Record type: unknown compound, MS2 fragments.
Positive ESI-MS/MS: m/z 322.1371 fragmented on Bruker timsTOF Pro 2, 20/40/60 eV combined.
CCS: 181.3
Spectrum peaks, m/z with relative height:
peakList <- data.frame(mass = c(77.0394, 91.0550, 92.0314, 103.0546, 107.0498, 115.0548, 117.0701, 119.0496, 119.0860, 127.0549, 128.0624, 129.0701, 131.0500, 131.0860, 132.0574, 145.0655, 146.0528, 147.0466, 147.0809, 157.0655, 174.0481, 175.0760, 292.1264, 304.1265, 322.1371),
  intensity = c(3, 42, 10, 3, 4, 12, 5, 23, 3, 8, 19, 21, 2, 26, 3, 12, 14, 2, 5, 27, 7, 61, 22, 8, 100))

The [M+H]+ assignment implies a neutral mass of 322.1371 - 1.0073 = 321.1298 Da.
41 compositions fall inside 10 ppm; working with C16H17F2N3O2 (+2.9 ppm; RDBE 9).
Working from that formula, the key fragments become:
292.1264 C15H16F2N3O+, loss of formaldehyde (CH2O)
175.0760 C11H11O2+, loss of C5H7F2N3
131.0860 C10H11+, loss of C6H7F2N3O2
129.0701 C10H9+, loss of C6H9F2N3O2
119.0496 C8H7O+, loss of C8H11F2N3O
Fragment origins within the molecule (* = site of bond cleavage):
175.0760 *C(=O)c1cccc(C2CCOC2)c1
The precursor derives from N-[1-(2,2-difluoroethyl)-1H-pyrazol-4-yl]-3-(oxolan-3-yl)benzamide (C16H17F2N3O2), SMILES c1ccc(C2CCOC2)cc1C(=O)Nc1cnn(CC(F)F)c1.
